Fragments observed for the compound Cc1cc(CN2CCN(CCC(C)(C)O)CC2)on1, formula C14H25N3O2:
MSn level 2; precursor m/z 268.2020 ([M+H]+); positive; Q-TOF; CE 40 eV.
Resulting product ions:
70.0655 47 C4H8N+
82.0657 25 C5H8N+
83.0608 15 C4H7N2+
96.0448 100 C5H6NO+
97.0763 41 C5H9N2+
98.0841 87 C5H10N2+
99.0914 35 C5H11N2+
110.0602 29 C6H8NO+
111.0921 78 C6H11N2+
125.1076 18 C7H13N2+
151.0872 100 C8H11N2O+
194.1294 63 C10H16N3O+
Collision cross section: 166.6
